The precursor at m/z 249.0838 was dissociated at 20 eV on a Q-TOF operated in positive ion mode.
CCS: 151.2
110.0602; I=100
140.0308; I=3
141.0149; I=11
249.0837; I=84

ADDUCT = [M+H]+
NEUTRAL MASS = 248.0761
CANDIDATE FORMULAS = C13H10F2N2O (+1.6 ppm), C10H11F3N2O2 (-3.0 ppm), C11H15F2O2P (-5.0 ppm), C9H17N2O2PS (+6.8 ppm), C7H13ClN6O2 (-9.4 ppm); 19 CHNOPSFCl formulas within 10 ppm
FORMULA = C13H10F2N2O
FRAGMENTS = 141.0149 C7H3F2O+; 140.0308 C7H4F2N+
SMILES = Cc1cnccc1NC(=O)c1c(F)cccc1F
